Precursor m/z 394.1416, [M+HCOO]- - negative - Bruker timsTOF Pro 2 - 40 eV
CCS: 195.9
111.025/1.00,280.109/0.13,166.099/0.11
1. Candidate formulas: C17H20FN3O4 (-1.1 ppm), C20H19N3O3 (+2.2 ppm), C18H24NO4P (-2.6 ppm); 64 CHNOPSFCl formulas within 10 ppm
2. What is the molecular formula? C17H20FN3O4
3. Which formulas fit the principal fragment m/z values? 280.109 C16H14N3O2-, 166.099 C8H12N3O-, 111.025 C6H4FO-
4. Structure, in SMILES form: Cc1noc(C2CC(O)CN2C(=O)CCCOc2ccc(F)cc2)n1
